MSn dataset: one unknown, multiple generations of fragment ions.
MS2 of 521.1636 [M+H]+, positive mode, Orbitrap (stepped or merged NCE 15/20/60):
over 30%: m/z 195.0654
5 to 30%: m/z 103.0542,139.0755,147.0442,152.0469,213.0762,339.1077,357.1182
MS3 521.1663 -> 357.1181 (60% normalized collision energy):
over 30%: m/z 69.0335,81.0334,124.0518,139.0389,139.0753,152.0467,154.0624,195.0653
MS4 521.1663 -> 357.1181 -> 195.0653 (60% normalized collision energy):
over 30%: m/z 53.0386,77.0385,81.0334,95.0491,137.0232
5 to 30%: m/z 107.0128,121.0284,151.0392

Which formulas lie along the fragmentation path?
C25H29O12+ -(C9H8O3)-> C16H21O9+ -(C6H10O5)-> C10H11O4+
{"formula": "C25H28O12", "smiles": "COc1cc(C(=O)OCC2OC(Oc3ccccc3C=CC(=O)O)C(O)C(O)C2O)cc(OC)c1OC"}
